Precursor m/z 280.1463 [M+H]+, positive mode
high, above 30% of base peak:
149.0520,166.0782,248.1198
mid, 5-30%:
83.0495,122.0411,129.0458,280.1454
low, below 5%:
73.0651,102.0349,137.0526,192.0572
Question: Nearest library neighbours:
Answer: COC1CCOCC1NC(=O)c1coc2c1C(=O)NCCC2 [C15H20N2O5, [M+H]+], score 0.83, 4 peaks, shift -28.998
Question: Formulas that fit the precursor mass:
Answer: C15H22NO2P (+0.7 ppm), C11H19F2N3O3 (-1.5 ppm), C14H18FN3O2 (+2.6 ppm), C14H21N3OS (-5.4 ppm), C9H21N5O3S (+9.0 ppm); 14 CHNOPSFCl formulas within 10 ppm
Question: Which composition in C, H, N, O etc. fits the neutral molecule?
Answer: C14H18FN3O2
Question: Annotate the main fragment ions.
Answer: 248.1198 C13H15FN3O+; 166.0782 C8H9FN3+; 149.0520 C8H6FN2+
Question: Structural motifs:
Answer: amide, methoxy, benzene ring, imidazole, aryl fluoride
Question: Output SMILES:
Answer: c1ccc2[nH]c(CNC(=O)CC(C)(C)OC)nc2c1F
Question: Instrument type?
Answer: Bruker timsTOF Pro 2
Question: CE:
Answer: stepped 20/40/60 eV
Question: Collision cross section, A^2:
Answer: 164.6
